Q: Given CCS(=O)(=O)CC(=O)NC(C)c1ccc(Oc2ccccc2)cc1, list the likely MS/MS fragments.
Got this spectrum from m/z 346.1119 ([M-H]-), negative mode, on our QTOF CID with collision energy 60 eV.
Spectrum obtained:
63.9632 38% (O2S-)
77.9785 13% (CH2O2S-)
78.9871 100% (CH3O2S-)
107.0167 2% (C3H7O2S-)
CCS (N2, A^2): 190.1
